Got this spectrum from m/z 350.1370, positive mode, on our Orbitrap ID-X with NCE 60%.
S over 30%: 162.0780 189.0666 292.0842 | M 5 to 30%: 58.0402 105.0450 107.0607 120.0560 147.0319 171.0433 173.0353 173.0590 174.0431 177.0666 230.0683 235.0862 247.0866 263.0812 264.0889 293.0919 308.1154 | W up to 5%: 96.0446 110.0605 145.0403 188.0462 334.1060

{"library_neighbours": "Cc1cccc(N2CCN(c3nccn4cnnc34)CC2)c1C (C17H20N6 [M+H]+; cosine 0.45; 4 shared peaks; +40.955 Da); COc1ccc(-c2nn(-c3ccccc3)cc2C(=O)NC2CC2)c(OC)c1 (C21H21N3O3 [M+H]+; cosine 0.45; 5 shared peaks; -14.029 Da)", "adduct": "[M+H]+", "formula": "C17H15N7O2", "fragments": "189.0666 C10H9N2O2+; 177.0666 C9H9N2O2+; 174.0431 C9H6N2O2+; 173.0353 C9H5N2O2+; 162.0780 C7H8N5+", "class": "Organoheterocyclic compounds > Diazanaphthalenes > Benzodiazines", "groups": "methoxy; benzene ring; pyridine; pyrimidine", "smiles": "c1(OC)cc2ncnc(-n3nc(-c4ccccn4)nc3N)c2cc1OC"}
